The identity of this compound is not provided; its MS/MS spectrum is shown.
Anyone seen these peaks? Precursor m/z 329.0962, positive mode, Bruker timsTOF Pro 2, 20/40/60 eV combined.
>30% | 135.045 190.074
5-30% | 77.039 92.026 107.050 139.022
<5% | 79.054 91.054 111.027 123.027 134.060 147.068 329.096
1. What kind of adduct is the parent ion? [M+H]+
2. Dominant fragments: 190.074 C10H10N2O2+; 139.022 C7H7OS+; 77.039 C6H5+
3. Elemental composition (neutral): C17H16N2O3S
4. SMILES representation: COc1ccc(-c2nc(CS(=O)c3cccc(C)c3)no2)cc1
